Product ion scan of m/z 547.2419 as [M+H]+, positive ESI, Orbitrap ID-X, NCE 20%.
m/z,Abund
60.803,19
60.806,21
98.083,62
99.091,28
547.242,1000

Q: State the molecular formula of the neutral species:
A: C30H29F3N6O
Q: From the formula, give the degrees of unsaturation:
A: 18
Q: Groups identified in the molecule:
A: amide; tertiary amine; benzene ring; piperazine; pyrazole; pyrimidine; trifluoromethyl
Q: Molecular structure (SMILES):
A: CCc1ccc(C(=O)Nc2cc(CN3CCN(C)CC3)cc(C(F)(F)F)c2)cc1C#Cc1cnc2ccnn2c1
